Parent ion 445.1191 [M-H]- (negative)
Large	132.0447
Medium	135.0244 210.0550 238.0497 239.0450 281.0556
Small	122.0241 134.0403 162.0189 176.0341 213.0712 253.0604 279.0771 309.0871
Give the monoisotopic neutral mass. 446.1278. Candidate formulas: C23H18F4N2O3 (+2.3 ppm), C25H19FN2O5 (-3.2 ppm), C22H29Cl2FO2S (+3.2 ppm), C10H20F6N8O3S (-4.4 ppm); 152 CHNOPSFCl formulas within 5 ppm. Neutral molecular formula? C25H19FN2O5. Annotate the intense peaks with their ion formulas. 309.0871 C17H13N2O4-; 281.0556 C15H9N2O4-; 253.0604 C14H9N2O3-; 238.0497 C14H8NO3-; 176.0341 C9H6NO3-; 132.0447 C8H6NO-; 122.0241 C6H4NO2-. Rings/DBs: 17. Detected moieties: amide, benzene ring, furan, aryl fluoride. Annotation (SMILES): O=C(Cc1ccc(F)cc1)Nc1c(C(=O)Nc2ccc3c(c2)OCCO3)oc2ccccc12. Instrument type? Orbitrap ID-X. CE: NCE 60%.
